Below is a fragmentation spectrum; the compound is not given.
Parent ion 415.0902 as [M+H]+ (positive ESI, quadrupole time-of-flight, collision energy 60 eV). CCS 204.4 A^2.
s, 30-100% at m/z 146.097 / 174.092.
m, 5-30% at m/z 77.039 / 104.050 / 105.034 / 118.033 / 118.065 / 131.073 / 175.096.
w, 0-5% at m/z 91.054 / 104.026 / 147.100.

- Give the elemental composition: C19H18N4O3S2
- Canonical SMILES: S(=O)(=O)(c1ccc(C(=O)Nc2nc(-c3ccccn3)cs2)cc1)N1CCCC1
